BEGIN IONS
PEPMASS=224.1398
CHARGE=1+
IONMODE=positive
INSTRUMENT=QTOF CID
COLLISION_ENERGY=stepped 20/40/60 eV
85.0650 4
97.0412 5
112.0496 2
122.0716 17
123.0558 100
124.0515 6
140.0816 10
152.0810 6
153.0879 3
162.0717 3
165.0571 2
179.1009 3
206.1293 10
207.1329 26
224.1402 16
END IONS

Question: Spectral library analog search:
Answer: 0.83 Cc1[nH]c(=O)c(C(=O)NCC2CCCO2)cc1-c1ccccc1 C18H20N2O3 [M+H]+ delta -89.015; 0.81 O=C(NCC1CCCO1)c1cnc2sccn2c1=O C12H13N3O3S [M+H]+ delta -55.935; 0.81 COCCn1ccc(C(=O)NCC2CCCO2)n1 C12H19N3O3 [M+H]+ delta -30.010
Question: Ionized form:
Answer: [M+H-CH3OH]+
Question: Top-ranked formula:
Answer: C12H21N3O3
Question: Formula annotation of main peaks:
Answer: 206.1293 C11H16N3O+, 140.0816 C6H10N3O+, 124.0515 C5H6N3O+, 123.0558 C6H7N2O+, 122.0716 C6H8N3+, 85.0650 C5H9O+
Question: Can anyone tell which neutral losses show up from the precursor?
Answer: H2O (water) to 206.1293
Question: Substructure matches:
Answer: amide; alcohol; methoxy; pyrazole
Question: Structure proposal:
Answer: C(=O)(NC(C)(CCO)COC)c1n[nH]c(C)c1C
